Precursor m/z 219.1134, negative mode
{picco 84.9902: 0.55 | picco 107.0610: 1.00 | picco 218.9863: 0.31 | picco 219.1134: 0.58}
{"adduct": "[M-H]-", "neutral_mass": "220.1212", "formula": "C12H16N2O2", "fragments": "107.0610 C6H7N2-", "smiles": "CN(c1cc(C(=O)O)ccn1)C1CCCC1", "instrument": "Orbitrap ID-X", "collision_energy": "NCE 20/30/60 merged"}
